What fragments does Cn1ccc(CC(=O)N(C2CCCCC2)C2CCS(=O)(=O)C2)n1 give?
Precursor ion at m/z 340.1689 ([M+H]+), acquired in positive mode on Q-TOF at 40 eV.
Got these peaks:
strong (>30%): 95.061 [C5H7N2+]
medium (5-30%): 123.057 [C6H7N2O+] 136.043 [C4H10NO2S+]
weak (<5%): 218.122 [C10H20NO2S+]
